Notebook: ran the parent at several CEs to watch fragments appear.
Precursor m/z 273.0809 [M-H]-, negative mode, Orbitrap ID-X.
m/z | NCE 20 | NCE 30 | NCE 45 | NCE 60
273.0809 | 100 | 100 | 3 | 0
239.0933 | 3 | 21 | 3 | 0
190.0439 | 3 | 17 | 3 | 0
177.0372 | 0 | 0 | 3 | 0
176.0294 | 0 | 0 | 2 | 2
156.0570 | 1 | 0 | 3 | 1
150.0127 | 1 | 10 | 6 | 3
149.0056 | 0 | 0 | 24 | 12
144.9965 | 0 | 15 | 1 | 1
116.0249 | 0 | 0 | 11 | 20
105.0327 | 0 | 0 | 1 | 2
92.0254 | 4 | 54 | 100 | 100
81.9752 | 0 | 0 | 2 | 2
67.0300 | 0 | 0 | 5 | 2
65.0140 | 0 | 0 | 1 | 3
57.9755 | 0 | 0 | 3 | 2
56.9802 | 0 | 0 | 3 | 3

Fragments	150.0127 C6H4N3S-
Formula	C13H14N4OS
Smiles	C=CCN(C(=O)c1csc(-c2cnc[nH]2)n1)C1CC1
